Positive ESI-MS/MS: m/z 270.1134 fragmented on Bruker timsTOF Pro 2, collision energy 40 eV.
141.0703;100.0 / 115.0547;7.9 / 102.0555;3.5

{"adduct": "[M+H]+", "neutral_mass": "269.1052", "candidate_formulas": "C16H15NO3 (+3.5 ppm), C14H17F2NS (+4.3 ppm), C8H20ClN5OS (-5.9 ppm), C11H15F4NO2 (+8.3 ppm), C11H24ClNS2 (+8.4 ppm); 21 CHNOPSFCl formulas within 10 ppm", "formula": "C16H15NO3", "fragments": "141.0703 C11H9+, 102.0555 C4H8NO2+", "smiles": "O=C(O)C1CN(C(=O)Cc2cccc3ccccc23)C1"}
